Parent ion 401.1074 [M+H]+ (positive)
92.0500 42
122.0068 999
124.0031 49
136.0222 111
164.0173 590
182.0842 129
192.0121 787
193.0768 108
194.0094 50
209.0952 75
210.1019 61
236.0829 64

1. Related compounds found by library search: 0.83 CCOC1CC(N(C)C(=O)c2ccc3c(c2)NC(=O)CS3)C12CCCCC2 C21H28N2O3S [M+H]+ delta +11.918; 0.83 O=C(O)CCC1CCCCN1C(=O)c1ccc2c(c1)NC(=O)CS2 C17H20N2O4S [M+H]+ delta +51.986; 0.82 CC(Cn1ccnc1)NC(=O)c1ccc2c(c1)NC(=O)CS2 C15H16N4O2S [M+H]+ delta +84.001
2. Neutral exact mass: 400.0994
3. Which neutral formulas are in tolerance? C22H16N4O2S (+1.8 ppm), C17H17ClN8S (+4.0 ppm), C15H17FN4O8 (-7.3 ppm); 202 CHNOPSFCl formulas within 10 ppm
4. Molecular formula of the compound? C22H16N4O2S
5. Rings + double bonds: 17
6. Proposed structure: c1ccc2[nH]c(-c3cccc(NC(=O)c4ccc5c(c4)NC(=O)CS5)c3)nc2c1
7. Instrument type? Bruker timsTOF Pro 2
8. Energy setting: 60 eV
9. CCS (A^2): 208.8
